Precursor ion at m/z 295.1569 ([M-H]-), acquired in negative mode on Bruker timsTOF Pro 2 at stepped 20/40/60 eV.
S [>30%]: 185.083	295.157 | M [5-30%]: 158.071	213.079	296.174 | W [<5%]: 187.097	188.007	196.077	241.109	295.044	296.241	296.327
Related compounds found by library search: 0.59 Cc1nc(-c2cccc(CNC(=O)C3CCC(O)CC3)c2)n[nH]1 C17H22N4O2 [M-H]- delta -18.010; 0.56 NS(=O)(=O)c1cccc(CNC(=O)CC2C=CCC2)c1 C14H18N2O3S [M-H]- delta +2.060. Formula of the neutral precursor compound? C17H20N4O. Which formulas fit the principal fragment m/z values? 241.109 C13H13N4O-, 213.079 C11H9N4O-, 185.083 C10H9N4-, 158.071 C9H8N3-. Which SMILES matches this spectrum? Cc1nc(-c2cccc(CNC(=O)C3CC3C3CC3)c2)n[nH]1.
